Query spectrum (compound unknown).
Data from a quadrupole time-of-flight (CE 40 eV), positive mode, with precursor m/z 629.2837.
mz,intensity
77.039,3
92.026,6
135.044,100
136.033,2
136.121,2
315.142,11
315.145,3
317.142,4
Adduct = [2M+H]+
Fragments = 315.145 C16H19N4O3+, 135.044 C8H7O2+, 92.026 C4H2N3+
Formula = C16H18N4O3
Rdbe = 10
Smiles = COc1ccc(C(=O)NCCNC(=O)c2cncnc2C)cc1
